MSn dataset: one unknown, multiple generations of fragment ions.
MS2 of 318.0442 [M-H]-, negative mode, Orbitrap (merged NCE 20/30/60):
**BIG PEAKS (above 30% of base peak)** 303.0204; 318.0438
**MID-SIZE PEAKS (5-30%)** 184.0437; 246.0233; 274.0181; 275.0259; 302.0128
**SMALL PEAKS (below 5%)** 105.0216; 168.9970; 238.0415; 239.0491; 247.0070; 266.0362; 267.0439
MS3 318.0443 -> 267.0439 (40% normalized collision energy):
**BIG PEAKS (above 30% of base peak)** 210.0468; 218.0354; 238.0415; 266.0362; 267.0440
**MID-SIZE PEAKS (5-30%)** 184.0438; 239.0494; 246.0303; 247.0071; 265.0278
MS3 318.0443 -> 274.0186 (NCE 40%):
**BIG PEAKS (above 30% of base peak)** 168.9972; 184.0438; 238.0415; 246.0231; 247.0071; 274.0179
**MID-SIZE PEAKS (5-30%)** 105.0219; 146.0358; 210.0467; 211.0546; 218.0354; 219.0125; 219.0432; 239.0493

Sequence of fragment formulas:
C15H10ClFN3O2- -(CH4Cl)-> C14H6FN3O2-
C15H10ClFN3O2- -(C2H4O)-> C13H6ClFN3O-
{"formula": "C15H11ClFN3O2", "class": "Diazanaphthalenes / Benzodiazines", "smiles": "COc1cc2ncnc(Nc3ccc(F)c(Cl)c3)c2cc1O"}
